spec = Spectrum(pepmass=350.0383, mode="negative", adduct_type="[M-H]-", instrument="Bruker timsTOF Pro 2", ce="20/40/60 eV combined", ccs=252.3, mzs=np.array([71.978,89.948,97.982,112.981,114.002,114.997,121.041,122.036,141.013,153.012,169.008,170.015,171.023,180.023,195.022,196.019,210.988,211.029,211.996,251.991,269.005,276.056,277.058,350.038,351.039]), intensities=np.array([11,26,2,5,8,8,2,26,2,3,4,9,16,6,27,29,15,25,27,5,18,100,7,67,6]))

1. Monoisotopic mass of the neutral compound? 351.0460
2. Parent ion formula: C13H12N5O3S2-
3. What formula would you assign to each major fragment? 251.991 C9H6N3O2S2-; 211.996 C7H6N3OS2-; 180.023 C7H6N3OS-; 171.023 C6H7N2O2S-; 169.008 C6H5N2O2S-
4. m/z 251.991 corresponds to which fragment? C9H6N3O2S2-
5. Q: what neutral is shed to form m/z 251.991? C4H6N2O
6. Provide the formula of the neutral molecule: C13H13N5O3S2
7. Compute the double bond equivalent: 10
8. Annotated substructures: amide, thioether, furan
9. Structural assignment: C(Sc1nnc(NCc2ccco2)s1)C(=O)Nc1cc(C)no1
10. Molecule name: 2-[(5-{[(furan-2-yl)methyl]amino}-1,3,4-thiadiazol-2-yl)sulfanyl]-N-(3-methyl-1,2-oxazol-5-yl)acetamide
